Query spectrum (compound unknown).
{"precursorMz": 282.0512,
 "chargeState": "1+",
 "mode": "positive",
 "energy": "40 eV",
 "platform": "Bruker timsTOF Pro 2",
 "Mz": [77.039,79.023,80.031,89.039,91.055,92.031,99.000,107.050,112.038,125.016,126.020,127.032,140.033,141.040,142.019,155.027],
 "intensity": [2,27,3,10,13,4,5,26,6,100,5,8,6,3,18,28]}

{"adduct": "[M+H]+", "precursor_ion": "C11H12ClF3NO2+", "formula": "C11H11ClF3NO2", "rdbe": "5", "groups": "amide, benzene ring, trifluoromethyl, aryl chloride", "smiles": "Cc1cccc(Cl)c1OCC(=O)NCC(F)(F)F"}
